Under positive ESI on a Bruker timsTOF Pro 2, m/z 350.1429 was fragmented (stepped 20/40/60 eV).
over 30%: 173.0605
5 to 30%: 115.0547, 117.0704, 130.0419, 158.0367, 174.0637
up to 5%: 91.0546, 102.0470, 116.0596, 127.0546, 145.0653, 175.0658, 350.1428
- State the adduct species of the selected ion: [M+H]+
- What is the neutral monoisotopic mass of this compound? 349.1348
- Formula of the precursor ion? C18H24NO4S+
- Assign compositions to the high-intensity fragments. 173.0605 C11H9O2+; 158.0367 C10H6O2+; 130.0419 C9H6O+; 117.0704 C9H9+; 115.0547 C9H7+
- Mass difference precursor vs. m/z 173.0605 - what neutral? C7H15NO2S
- Give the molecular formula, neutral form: C18H23NO4S
- How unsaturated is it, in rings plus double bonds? 8
- Annotation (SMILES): CCc1oc2ccccc2c1C(=O)N(C)C1CCCC1S(C)(=O)=O
